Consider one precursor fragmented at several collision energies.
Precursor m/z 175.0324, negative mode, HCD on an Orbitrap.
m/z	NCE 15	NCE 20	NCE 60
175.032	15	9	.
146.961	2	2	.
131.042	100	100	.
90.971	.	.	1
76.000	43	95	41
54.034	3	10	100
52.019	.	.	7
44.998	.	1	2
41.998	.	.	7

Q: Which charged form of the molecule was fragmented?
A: [M-H]-
Q: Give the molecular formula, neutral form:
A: C6H6F2N2O2
Q: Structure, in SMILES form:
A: Cn1nc(C(F)F)cc1C(=O)O
Q: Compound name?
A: 3-(DIFLUOROMETHYL)-1-METHYL-1H-PYRAZOLE-5-CARBOXYLIC ACID
